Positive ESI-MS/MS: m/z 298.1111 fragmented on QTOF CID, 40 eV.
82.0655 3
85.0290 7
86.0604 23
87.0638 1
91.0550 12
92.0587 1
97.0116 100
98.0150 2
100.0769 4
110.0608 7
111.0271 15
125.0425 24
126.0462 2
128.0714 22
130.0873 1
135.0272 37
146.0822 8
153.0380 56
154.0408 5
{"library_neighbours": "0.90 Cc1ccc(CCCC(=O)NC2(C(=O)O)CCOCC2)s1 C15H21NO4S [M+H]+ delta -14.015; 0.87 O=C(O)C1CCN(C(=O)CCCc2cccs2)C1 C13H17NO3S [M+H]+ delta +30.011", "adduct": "[M+H]+", "neutral_mass": "297.1035", "candidate_formulas": "C14H19NO4S (+1.2 ppm), C17H16ClN3 (+1.8 ppm), C11H20FNO5S (-2.7 ppm), C11H18ClF2N3O2 (-5.8 ppm), C10H12F5N5 (+8.5 ppm); 32 CHNOPSFCl formulas within 10 ppm", "formula": "C14H19NO4S", "fragments": "153.0380 C8H9OS+; 146.0822 C6H12NO3+; 135.0272 C8H7S+; 128.0714 C6H10NO2+; 125.0425 C7H9S+; 111.0271 C6H7S+; 97.0116 C5H5S+; 86.0604 C4H8NO+", "smiles": "O=C(O)CC1CN(C(=O)CCCc2cccs2)CCO1", "name": "2-{4-[4-(thiophen-2-yl)butanoyl]morpholin-2-yl}acetic acid"}
